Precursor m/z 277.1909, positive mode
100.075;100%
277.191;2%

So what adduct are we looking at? [M+H]+. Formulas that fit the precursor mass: C16H24N2O2 (-0.6 ppm), C11H25ClN6 (+2.5 ppm), C13H25FN2O3 (-4.7 ppm); 4 CHNOPSFCl formulas within 5 ppm. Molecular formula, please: C16H24N2O2. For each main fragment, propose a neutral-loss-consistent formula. 100.075 C5H10NO+. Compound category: Organoheterocyclic compounds > Indoles and derivatives. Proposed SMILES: CCc1c(C)[nH]c2c1C(=O)C(CN1CCOCC1)CC2. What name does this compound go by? Molindone. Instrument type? Orbitrap ID-X. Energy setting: NCE 30.
